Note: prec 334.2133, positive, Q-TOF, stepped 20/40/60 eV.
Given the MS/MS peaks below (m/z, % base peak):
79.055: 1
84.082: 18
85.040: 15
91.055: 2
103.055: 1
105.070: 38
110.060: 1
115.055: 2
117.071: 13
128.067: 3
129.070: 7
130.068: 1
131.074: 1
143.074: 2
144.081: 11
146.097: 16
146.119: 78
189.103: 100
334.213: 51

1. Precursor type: [M+H]+
2. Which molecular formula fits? C18H27N3O3
3. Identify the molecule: 4-(2-hydroxyethoxy)-N-[(1,2,3,4-tetrahydroisoquinolin-3-yl)methyl]piperidine-1-carboxamide
4. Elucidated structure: O=C(NCC1Cc2ccccc2CN1)N1CCC(OCCO)CC1
